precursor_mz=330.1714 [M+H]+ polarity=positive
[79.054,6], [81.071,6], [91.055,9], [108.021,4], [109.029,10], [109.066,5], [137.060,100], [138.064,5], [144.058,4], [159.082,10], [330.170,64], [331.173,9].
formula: C19H23NO4
fragments: 159.082 C11H11O+; 137.060 C8H9O2+; 109.029 C6H5O2+; 91.055 C7H7+; 79.054 C6H7+
rdbe: 9
smiles: CCCc1occc1C(=O)N1CC(O)CC1c1cccc(OC)c1
instrument: Bruker timsTOF Pro 2
collision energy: 20/40/60 eV combined
